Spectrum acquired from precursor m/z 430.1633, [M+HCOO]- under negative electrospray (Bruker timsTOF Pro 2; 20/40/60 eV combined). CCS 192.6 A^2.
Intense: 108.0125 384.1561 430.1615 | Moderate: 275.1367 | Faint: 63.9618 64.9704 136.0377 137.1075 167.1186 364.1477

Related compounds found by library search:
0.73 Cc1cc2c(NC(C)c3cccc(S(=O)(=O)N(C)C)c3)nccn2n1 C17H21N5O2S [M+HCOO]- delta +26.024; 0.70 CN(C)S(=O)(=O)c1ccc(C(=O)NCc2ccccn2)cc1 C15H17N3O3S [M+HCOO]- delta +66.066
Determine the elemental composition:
C15H26F3N3O3S
Fragment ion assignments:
384.1561 C15H25F3N3O3S-; 167.1186 C9H15N2O-; 108.0125 C2H6NO2S-
Proposed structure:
CN(C)S(=O)(=O)C1CN(C(=O)NC2CCCCCC2)CC1C(F)(F)F
